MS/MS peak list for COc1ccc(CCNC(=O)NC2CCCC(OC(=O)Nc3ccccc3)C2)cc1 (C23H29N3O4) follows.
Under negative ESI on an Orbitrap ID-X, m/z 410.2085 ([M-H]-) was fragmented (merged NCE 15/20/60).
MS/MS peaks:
291.1722:100.0
41.9980:26.3 <CNO->
114.0917:14.3 <C6H12NO->
157.0982:13.9
112.0761:2.6 <C6H10NO->
